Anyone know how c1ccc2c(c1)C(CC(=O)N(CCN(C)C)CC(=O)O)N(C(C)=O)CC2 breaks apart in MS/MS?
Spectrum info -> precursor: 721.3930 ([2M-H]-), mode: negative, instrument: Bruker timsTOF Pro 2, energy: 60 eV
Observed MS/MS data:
[143.050, 22.5] C10H7O- | [143.119, 7.9] C7H15N2O- | [145.066, 2.2] C10H9O- | [145.098, 100.0] C6H13N2O2- | [186.093, 3.9] C12H12NO- | [245.166, 14.3] C15H21N2O- | [316.203, 6.4] C18H26N3O2- | [360.192, 25.3] C19H26N3O4-
